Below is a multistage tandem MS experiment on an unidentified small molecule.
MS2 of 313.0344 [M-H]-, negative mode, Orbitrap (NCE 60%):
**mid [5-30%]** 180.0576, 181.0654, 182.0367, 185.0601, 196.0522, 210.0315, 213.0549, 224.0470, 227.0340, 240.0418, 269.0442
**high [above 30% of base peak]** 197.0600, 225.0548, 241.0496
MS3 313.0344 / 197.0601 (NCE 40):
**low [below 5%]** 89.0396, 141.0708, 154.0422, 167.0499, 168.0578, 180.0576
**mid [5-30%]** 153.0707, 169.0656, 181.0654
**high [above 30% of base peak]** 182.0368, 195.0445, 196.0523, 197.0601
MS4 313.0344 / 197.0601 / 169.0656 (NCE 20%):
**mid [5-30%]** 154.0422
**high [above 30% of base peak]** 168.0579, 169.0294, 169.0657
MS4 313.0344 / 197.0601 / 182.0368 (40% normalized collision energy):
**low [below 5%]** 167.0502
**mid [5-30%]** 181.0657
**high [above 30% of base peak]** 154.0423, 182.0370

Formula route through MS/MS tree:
C16H9O7-, minus C3O5 gives C13H9O2-, minus CO gives C12H9O-
C16H9O7-, minus C3O5 gives C13H9O2-, minus CH3 gives C12H6O2-
formula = C16H10O7
smiles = Cc1cc2c(c(O)c1C(=O)O)C(=O)c1c(O)cc(O)cc1C2=O
name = Endocrocin
